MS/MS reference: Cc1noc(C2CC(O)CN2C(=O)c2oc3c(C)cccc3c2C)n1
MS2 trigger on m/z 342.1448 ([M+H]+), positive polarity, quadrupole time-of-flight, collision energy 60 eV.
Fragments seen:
83.024 / 2.6, 91.055 / 52.5, 102.046 / 3.0, 115.055 / 100.0, 117.071 / 88.2, 127.055 / 4.7, 128.063 / 9.7, 145.066 / 11.1, 173.060 / 98.6
Collision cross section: 180.4
